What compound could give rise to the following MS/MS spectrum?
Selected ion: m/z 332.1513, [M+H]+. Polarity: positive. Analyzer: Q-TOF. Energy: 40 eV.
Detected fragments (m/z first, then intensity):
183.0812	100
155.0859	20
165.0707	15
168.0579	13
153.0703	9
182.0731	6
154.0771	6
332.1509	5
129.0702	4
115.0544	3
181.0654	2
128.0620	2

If [M+H]+ is correct, the neutral compound is 332.1513 - 1.0073 = 331.1440 Da.
Candidate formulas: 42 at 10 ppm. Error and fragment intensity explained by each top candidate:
C16H18FN5O2 -1.3 ppm, 97%
C19H17N5O +2.2 ppm, 97%
C17H22N3O2P -2.8 ppm, 97%
C18H22ClN3O -3.4 ppm, 97%
C18H21NO5 +6.2 ppm, 97%
Fragments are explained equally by C19H17N5O and C18H21NO5; identified formula C19H17N5O (+2.2 ppm, RDBE 14).
Subformula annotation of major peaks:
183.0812 C13H11O+, loss of C6H7N5
165.0707 C13H9+, loss of C6H9N5O
155.0859 C12H11+, loss of C7H7N5O
154.0771 C12H10+, loss of C7H8N5O
153.0703 C12H9+, loss of C7H9N5O
Parts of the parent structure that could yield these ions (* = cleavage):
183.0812 *Cc1cccc(Oc2ccccc2)c1
Our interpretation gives 5-methyl-N-[(3-phenoxyphenyl)methyl]-[1,2,4]triazolo[1,5-a]pyrimidin-7-amine (C19H17N5O): Cc1cc(NCc2cccc(Oc3ccccc3)c2)n2ncnc2n1
